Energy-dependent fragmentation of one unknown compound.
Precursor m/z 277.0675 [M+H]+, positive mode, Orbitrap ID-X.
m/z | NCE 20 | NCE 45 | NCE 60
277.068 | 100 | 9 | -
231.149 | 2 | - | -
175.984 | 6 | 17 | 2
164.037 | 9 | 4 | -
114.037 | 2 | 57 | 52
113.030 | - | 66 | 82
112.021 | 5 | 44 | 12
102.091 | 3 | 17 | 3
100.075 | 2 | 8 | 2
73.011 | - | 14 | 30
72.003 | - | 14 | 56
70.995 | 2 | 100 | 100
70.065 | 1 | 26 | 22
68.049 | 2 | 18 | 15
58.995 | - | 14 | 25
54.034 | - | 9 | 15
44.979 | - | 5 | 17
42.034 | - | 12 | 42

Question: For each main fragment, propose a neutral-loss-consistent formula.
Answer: 175.984 C5H6NO2S2+, 114.037 C5H8NS+, 113.030 C5H7NS+, 112.021 C5H6NS+, 102.091 C5H12NO+, 70.065 C4H8N+, 68.049 C4H6N+, 54.034 C3H4N+
Question: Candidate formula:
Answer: C10H16N2O3S2
Question: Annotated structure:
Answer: COC1CCN(S(=O)(=O)c2sc(C)nc2C)C1
